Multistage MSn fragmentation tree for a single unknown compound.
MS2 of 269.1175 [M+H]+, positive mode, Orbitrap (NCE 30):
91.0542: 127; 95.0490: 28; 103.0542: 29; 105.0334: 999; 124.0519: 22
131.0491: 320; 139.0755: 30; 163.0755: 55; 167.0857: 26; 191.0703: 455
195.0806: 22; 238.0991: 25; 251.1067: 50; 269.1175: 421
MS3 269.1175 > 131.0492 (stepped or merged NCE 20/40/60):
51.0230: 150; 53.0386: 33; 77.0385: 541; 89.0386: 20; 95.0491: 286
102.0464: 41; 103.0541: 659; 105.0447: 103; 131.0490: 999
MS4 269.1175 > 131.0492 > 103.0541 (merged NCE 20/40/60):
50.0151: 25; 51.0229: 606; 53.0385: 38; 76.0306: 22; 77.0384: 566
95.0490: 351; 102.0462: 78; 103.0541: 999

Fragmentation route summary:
C17H17O3+ -(C8H10O2)-> C9H7O+ -(CO)-> C8H7+
Give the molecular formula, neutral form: C17H16O3. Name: 3,4-Dimethoxychalcone. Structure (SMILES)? COc1ccc(C=CC(=O)c2ccccc2)cc1OC.
